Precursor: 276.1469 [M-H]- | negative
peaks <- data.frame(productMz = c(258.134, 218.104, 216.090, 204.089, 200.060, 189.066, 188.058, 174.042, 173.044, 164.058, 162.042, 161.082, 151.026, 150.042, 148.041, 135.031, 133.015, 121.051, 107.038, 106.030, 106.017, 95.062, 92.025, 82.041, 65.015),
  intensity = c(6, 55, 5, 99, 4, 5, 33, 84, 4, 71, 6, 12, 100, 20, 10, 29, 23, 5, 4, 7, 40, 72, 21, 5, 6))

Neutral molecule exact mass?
277.1539
Formula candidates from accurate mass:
C13H19N5O2 (+1.1 ppm), C10H20FN5O3 (-3.0 ppm), C8H19F4N5O (+5.8 ppm), C12H23NO6 (+5.9 ppm); 9 CHNOPSFCl formulas within 10 ppm
Give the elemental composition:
C13H19N5O2
Predicted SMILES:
C1C(CC)OC(CC)CN1c1nc(=O)c2cn[nH]c2[nH]1
Instrument:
Bruker timsTOF Pro 2
Which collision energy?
40 eV
CCS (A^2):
171.5
